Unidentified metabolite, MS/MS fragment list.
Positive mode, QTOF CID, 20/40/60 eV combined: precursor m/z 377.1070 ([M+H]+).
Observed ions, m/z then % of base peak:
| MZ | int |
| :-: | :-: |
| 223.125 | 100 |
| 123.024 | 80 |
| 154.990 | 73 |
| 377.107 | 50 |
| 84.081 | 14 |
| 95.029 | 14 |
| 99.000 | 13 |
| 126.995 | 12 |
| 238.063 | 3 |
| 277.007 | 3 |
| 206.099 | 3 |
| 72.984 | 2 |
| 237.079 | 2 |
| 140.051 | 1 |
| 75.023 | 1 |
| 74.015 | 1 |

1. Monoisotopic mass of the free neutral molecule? 376.0990
2. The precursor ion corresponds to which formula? C19H19ClFN2O3+
3. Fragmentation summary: 223.125 C12H16FN2O+; 154.990 C7H4ClO2+; 123.024 C7H4FO+; 95.029 C6H4F+; 84.081 C5H10N+
4. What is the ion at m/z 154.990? C7H4ClO2+
5. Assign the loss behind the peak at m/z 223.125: C7H3ClO2
6. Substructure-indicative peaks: 84.081 = tetrahydropyridinium (piperidine type)
7. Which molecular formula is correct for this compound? C19H18ClFN2O3
8. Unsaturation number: 11
9. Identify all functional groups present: amide; phenol; benzene ring; piperidine; aryl fluoride; aryl chloride
10. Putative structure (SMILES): O=C(NC1CCN(C(=O)c2cc(Cl)ccc2O)CC1)c1ccc(F)cc1
